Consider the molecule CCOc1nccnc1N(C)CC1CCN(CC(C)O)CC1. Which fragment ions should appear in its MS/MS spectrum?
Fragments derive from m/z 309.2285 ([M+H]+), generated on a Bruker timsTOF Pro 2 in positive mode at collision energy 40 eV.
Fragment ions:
98.0968:30 102.0918:2 122.0714:3 138.0664:2 138.1282:6 156.1389:100 166.0983:4
